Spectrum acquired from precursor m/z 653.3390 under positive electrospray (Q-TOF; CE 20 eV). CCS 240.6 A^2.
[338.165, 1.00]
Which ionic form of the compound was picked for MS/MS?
[2M+Na]+
Top-ranked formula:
C18H22FN3O
